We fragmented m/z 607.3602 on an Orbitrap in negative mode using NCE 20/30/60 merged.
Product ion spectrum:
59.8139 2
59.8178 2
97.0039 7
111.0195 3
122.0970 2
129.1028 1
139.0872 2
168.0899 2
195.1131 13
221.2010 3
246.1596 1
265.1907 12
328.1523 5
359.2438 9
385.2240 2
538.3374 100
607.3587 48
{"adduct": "[M-H]-", "neutral_mass": "608.3686", "formula": "C33H48N6O5", "fragments": "538.3374 C30H44N5O4-; 265.1907 C15H25N2O2-; 195.1131 C10H15N2O2-", "groups": "amide, primary amine, benzene ring, piperidine", "smiles": "CCC(C)C(NC(=O)C(CC1CCCCC1)NC(=O)c1ccno1)C(=O)NCc1cccc(C(=O)N2CCC(CN)CC2)c1"}
